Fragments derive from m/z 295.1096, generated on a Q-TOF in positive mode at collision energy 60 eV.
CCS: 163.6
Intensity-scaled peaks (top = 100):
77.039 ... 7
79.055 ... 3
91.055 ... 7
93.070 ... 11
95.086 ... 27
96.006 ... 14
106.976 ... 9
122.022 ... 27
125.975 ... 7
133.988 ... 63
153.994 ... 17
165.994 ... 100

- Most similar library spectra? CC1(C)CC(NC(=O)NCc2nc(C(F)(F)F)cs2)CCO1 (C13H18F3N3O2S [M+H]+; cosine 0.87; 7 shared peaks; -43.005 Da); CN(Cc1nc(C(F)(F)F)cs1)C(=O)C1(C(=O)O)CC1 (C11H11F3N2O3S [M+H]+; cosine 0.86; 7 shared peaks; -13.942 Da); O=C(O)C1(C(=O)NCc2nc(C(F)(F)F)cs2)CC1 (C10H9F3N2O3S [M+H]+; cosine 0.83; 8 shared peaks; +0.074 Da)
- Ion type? [M+H]+
- What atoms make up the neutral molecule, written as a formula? C12H17F3N2OS
- Proposed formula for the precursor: C12H18F3N2OS+
- Which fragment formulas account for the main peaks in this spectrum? 165.994 C5H3F3NS+, 153.994 C4H3F3NS+, 95.086 C7H11+, 93.070 C7H9+, 91.055 C7H7+
- how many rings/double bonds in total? 4
- Write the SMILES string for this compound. c1(CNC2CCCCC2CO)nc(C(F)(F)F)cs1
- Compound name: [2-({[4-(trifluoromethyl)-1,3-thiazol-2-yl]methyl}amino)cyclohexyl]methanol
